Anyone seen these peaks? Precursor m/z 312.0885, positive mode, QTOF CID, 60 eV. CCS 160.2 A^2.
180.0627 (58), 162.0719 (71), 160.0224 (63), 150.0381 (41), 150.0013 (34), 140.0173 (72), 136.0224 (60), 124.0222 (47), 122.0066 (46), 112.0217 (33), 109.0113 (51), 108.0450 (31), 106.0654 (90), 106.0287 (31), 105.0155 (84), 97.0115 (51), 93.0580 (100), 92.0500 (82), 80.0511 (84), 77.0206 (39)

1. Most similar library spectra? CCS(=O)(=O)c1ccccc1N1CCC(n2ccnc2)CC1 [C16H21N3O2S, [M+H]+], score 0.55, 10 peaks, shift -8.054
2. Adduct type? [M+H]+
3. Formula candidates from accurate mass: C12H16F3NO3S (+3.0 ppm), C17H13NO5 (+6.0 ppm), C13H15FN3O3P (-7.3 ppm), C15H13N5OS (-9.2 ppm); 50 CHNOPSFCl formulas within 10 ppm
4. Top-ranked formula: C12H16F3NO3S
5. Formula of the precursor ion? C12H17F3NO3S+
6. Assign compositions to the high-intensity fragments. 150.0013 C7H4NOS+, 112.0217 C5H6NS+, 106.0654 C7H8N+, 105.0155 C4H3F2O+, 77.0206 C3H3F2+
7. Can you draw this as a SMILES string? CCS(=O)(=O)c1ccccc1NCC(C)(O)C(F)(F)F
